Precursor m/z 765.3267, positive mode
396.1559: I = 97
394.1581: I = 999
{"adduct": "[2M+Na]+", "formula": "C17H26FN3O3S", "rdbe": "6", "instrument": "Bruker timsTOF Pro 2", "collision_energy": "60 eV", "ccs": "269.1"}
